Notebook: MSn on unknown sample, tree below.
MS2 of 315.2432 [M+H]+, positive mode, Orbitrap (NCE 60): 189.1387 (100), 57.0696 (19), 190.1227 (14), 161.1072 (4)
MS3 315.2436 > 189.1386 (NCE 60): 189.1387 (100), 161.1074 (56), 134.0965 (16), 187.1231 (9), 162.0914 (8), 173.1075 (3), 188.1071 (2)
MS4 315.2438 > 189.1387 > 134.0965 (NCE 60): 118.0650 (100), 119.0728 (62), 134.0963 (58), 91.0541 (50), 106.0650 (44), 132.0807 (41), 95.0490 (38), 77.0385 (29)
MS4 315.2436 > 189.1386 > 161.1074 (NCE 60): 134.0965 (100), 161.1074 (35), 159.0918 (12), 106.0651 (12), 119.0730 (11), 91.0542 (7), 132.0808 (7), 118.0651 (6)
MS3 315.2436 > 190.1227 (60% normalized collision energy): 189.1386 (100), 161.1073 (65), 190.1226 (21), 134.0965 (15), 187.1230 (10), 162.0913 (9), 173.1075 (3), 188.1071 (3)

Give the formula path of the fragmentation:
C20H31N2O+ -(C8H14O)-> C12H17N2+ -(C3H5N)-> C9H12N+
C20H31N2O+ -(C8H14O)-> C12H17N2+ -(C2H4)-> C10H13N2+
1. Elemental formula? C20H30N2O
2. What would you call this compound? N-{1H,2H,3H,5H,6H,7H,8H-CYCLOPENTA[B]QUINOLIN-9-YL}-2-PROPYLPENTANAMIDE
3. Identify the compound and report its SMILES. CCCC(CCC)C(=O)Nc1c2c(nc3c1CCC3)CCCC2
